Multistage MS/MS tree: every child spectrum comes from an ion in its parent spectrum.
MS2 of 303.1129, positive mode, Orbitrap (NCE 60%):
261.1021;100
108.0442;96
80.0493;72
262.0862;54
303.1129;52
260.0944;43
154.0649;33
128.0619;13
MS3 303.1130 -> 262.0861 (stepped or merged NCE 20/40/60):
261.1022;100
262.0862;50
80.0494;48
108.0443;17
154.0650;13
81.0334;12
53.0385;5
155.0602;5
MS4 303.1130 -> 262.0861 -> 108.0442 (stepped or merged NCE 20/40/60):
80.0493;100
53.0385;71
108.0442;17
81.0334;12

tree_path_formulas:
C19H15N2O2+ -(C2H3N)-> C17H12NO2+
ADDUCT: [M+H]+
FORMULA: C19H14N2O2
NAME: N-[2-(naphthalen-1-yl)-1,3-benzoxazol-5-yl]acetamide
SMILES: c12ccc(NC(C)=O)cc1nc(-c1cccc3ccccc13)o2
